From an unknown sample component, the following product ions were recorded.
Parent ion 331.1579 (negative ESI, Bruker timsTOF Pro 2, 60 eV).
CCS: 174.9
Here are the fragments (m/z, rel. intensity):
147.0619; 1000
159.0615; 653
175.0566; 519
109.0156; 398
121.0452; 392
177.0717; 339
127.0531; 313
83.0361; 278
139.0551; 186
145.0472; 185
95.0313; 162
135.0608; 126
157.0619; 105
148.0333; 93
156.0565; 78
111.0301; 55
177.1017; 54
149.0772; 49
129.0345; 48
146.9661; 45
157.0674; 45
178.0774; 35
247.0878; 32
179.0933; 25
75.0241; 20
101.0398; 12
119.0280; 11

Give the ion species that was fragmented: [M-H]-
Annotate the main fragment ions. 175.0566 C11H8FO-; 159.0615 C11H8F-; 147.0619 C10H8F-
Proposed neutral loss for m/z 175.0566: C6H12N4O
Deduce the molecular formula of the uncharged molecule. C17H21FN4O2
Moieties: amide; benzene ring; aryl fluoride
Candidate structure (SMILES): CC(C)n1ncnc1NC(=O)C1(c2ccc(F)cc2)CCOCC1
What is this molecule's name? 4-(4-fluorophenyl)-N-[1-(propan-2-yl)-1H-1,2,4-triazol-5-yl]oxane-4-carboxamide
